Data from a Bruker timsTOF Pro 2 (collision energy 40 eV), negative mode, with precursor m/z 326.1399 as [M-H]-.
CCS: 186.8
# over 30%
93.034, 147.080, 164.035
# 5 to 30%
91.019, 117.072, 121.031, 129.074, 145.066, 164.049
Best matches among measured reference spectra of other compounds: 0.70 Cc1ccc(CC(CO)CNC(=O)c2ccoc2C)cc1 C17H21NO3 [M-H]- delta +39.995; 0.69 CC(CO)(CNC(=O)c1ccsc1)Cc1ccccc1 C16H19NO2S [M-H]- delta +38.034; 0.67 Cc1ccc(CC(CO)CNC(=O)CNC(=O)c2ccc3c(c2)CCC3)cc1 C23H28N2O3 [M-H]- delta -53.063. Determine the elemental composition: C19H21NO4. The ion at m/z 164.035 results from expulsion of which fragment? C11H14O. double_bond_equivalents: 10. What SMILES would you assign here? Cc1ccc(CC(CO)CNC(=O)c2ccc3c(c2)OCO3)cc1.
